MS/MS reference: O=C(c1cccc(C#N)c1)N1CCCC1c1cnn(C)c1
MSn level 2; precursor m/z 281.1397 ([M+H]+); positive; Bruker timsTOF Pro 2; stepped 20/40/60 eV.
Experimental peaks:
intense, above 30% of base peak: [102.035 [C7H4N+],130.029 [C8H4NO+],135.092 [C8H11N2+]]
moderate, 5-30%: [93.059 [C6H7N+],94.066 [C6H8N+],95.061 [C5H7N2+],199.087 [C12H11N2O+],281.140 [C16H17N4O+]]
faint, below 5%: [75.024 [C6H3+],77.040 [C6H5+],80.050 [C5H6N+],109.086,116.049 [C8H6N+],119.061 [C7H7N2+],121.077 [C7H9N2+],123.093 [C7H11N2+],133.078 [C8H9N2+],156.070 [C10H8N2+]]
CCS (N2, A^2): 236.9
